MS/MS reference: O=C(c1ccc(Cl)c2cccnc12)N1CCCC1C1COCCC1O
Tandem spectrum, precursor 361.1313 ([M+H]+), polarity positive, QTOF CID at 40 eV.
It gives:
70.0650 37
136.1123 21
154.1229 59
162.0106 56
190.0060 1000
343.1207 22
Collision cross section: 180.8
